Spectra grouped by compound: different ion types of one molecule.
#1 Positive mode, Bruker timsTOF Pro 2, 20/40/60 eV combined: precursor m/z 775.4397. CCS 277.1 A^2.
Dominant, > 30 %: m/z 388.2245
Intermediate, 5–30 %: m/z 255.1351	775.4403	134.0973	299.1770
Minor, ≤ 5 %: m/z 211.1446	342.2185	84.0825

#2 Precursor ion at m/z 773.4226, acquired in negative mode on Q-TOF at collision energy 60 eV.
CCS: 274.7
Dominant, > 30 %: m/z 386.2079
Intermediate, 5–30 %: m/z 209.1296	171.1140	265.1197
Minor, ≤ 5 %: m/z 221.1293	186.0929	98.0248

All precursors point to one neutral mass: 387.2162 from 775.4397 as [2M+H]+; 387.2149 from 773.4226 as [2M-H]-.
Q: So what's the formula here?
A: C21H29N3O4
Q: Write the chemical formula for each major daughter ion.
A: from the [2M+H]+ precursor, 388.2245 C21H30N3O4+; 342.2185 C20H28N3O2+; 299.1770 C18H23N2O2+; 211.1446 C11H19N2O2+; 134.0973 C9H12N+
Q: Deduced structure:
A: c1ccc(N2CC(C(=O)N3CCC(N(C)CC(=O)O)CC3)CC2=O)c(C)c1C
